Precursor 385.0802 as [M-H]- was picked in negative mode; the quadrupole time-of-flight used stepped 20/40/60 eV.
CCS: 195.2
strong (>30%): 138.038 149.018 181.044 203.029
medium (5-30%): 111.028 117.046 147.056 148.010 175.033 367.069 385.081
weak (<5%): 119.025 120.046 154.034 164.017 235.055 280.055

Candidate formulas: C12H23ClF3O6P (+0.5 ppm), C18H18N4O2S2 (+0.9 ppm), C12H12F2N8O5 (-6.2 ppm), C21H11F5N2 (+8.4 ppm); 187 CHNOPSFCl formulas within 10 ppm
Empirical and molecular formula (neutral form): C18H18N4O2S2
Fragmentation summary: 367.069 C18H15N4OS2-; 203.029 C10H7N2OS-; 181.044 C8H9N2OS-; 154.034 C7H8NOS-; 149.018 C7H5N2S-; 148.010 C7H4N2S-; 138.038 C7H8NS-; 117.046 C7H5N2-
Top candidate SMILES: CC(Sc1nc2ccccc2[nH]1)C(=O)Nc1sc2c(c1C(N)=O)CCC2
